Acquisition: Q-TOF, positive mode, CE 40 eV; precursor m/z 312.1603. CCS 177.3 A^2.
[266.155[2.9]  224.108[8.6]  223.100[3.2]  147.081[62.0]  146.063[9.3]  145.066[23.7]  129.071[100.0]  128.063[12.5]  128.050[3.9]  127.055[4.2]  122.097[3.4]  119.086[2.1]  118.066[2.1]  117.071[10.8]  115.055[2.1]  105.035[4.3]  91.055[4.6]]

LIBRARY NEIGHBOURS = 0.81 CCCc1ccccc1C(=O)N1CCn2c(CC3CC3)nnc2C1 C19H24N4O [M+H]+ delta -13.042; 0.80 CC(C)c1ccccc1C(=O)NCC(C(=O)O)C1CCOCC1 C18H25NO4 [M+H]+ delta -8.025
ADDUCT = [M+H]+
FORMULA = C19H21NO3
PRECURSOR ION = C19H22NO3+
RDBE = 10
GROUPS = carboxylic acid, amide, benzene ring
SMILES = CC(C)c1ccccc1C(=O)Nc1cccc(C(C)C(=O)O)c1
NAME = 2-{3-[2-(propan-2-yl)benzamido]phenyl}propanoic acid
